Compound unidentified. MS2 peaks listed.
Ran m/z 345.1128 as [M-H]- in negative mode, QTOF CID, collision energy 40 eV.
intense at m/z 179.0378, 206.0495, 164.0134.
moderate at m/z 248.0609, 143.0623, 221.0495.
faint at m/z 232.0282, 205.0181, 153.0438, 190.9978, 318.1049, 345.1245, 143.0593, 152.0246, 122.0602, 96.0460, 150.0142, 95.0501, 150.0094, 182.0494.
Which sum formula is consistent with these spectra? C17H19ClN4O2. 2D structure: Cc1c(NC(=O)CC2CCCC(=O)N2)cnn1-c1cccc(Cl)c1. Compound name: N-[1-(3-chlorophenyl)-5-methyl-1H-pyrazol-4-yl]-2-(6-oxopiperidin-2-yl)acetamide.
